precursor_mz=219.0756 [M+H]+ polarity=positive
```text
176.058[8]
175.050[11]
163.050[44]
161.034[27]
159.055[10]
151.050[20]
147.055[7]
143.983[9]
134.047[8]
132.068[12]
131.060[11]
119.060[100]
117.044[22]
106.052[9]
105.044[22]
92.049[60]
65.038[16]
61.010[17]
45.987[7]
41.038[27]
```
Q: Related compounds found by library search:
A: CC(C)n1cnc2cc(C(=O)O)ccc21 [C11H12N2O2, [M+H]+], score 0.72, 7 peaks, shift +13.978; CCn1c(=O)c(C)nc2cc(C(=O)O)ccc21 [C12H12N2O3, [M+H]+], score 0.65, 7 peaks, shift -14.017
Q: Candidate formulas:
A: C7H14F3O2P (-0.1 ppm), C8H14ClF3O (-0.9 ppm), C11H10N2O3 (-3.8 ppm), C11H13ClF2 (+4.3 ppm); 7 CHNOPSFCl formulas within 5 ppm
Q: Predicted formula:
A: C11H10N2O3
Q: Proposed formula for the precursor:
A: C11H11N2O3+
Q: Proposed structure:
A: O=C(O)c1ccc2[nH]c(=O)n(C3CC3)c2c1
Q: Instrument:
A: Orbitrap ID-X
Q: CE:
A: NCE 60%
